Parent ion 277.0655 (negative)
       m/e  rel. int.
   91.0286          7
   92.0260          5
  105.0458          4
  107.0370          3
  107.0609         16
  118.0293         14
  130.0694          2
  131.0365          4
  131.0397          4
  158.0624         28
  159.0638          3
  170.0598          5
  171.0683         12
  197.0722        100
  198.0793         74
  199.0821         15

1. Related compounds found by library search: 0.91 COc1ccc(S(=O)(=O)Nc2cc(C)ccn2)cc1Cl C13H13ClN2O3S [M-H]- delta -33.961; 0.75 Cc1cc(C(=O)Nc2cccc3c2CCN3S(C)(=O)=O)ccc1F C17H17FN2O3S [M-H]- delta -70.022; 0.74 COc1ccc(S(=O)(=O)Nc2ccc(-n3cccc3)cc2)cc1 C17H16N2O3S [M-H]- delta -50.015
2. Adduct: [M-H]-
3. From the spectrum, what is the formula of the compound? C13H14N2O3S
4. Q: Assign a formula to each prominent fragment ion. 107.0609 C6H7N2-, 92.0260 C6H4O-, 91.0286 C5H3N2-
5. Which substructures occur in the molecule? methoxy; sulfonamide; benzene ring; pyridine
6. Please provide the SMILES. COc1ccc(S(=O)(=O)Nc2cc(C)ccn2)cc1
7. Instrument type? Bruker timsTOF Pro 2
8. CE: 40 eV
9. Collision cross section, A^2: 165.7
